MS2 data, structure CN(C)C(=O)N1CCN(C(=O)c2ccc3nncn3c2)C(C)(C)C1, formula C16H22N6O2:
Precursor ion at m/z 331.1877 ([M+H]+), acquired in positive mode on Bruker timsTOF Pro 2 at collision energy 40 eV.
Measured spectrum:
169.1339 = 1.00
148.0509 = 0.80
331.1890 = 0.73
146.0354 = 0.71
189.0778 = 0.66
286.1306 = 0.49
72.0451 = 0.23
113.0714 = 0.19
120.0563 = 0.18
232.0834 = 0.15
118.0406 = 0.13
161.0829 = 0.12
119.0483 = 0.10
174.0542 = 0.10
164.0463 = 0.10
134.0682 = 0.08
133.0638 = 0.08
96.0561 = 0.07
111.0923 = 0.06
162.0663 = 0.06
CCS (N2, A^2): 177.6
